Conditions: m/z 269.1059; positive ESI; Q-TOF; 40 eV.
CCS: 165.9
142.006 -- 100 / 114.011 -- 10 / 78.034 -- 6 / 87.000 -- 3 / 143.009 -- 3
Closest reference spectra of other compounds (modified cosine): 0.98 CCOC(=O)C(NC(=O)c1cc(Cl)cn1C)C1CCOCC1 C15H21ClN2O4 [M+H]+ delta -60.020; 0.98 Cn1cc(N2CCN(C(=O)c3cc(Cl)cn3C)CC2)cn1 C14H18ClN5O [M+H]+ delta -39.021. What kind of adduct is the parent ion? [M+H-H2O]+. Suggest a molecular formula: C13H19ClN2O3. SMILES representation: CCC(CC)(CNC(=O)c1cc(Cl)cn1C)C(=O)O.
